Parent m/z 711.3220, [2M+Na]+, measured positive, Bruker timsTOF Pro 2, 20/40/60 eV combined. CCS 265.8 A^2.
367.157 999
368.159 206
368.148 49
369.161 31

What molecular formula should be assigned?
C18H24N4OS
